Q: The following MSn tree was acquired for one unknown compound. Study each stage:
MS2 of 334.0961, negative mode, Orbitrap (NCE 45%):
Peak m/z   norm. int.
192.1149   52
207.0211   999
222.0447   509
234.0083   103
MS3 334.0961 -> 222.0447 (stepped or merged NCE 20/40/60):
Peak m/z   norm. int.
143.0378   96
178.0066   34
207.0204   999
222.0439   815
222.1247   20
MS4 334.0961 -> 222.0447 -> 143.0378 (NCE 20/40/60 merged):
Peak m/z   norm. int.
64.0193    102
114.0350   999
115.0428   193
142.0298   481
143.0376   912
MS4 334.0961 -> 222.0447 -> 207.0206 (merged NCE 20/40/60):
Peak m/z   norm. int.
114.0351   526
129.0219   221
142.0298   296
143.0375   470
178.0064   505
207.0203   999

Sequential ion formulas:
C16H17ClN3O3- -(C6H8O2)-> C10H9ClN3O- -(CH3)-> C9H6ClN3O-
1. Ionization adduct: [M-H]-
2. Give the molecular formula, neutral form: C16H18ClN3O3
3. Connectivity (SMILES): COc1ccc(Cl)cc1-c1cc(NC(=O)CC2CCOC2)n[nH]1
